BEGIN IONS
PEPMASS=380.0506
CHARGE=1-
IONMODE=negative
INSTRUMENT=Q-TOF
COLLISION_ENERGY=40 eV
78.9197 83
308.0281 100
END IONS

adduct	[M-H]-
formula	C17H20BrNO4
fragments	308.0281 C14H15BrNO2-; 78.9197 Br-
diagnostic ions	78.9197 = bromide
groups	carboxylic acid; amide; benzene ring; aryl bromide
smiles	C(c1cccc(Br)c1)N(CCC(=O)O)C(=O)C1CC2CCC1O2
